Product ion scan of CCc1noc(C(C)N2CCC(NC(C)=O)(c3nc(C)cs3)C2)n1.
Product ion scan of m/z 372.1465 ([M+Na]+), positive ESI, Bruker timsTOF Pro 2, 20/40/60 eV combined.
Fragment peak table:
major: 193.0802 [C10H13N2S+] / 252.1169 [C12H18N3OS+] / 372.1474 [C16H23N5NaO2S+] | moderate: 94.0656 [C6H8N+] / 100.0214 [C4H6NS+] / 137.0304 / 152.0541 / 274.0988 [C12H17N3NaOS+]
Collision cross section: 187.7
